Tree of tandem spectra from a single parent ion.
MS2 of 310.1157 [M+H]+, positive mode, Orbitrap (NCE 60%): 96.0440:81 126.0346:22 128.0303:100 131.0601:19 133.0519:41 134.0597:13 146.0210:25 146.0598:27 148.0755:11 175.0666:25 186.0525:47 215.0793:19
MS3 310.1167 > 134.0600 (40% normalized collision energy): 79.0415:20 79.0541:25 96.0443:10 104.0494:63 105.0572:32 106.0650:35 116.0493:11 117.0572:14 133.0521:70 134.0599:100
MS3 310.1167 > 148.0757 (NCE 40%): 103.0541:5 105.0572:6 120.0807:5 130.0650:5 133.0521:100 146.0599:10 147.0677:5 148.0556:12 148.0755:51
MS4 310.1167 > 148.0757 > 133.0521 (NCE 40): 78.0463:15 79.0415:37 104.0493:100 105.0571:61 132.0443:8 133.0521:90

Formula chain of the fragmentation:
C15H15F3N3O+ -(C7H7F3N2)-> C8H8NO+
C15H15F3N3O+ -(C6H5F3N2)-> C9H10NO+ -(CH3)-> C8H7NO+
formula	C15H14F3N3O
smiles	FC(F)(F)c1cccnc1N1CC(COc2cccnc2)C1
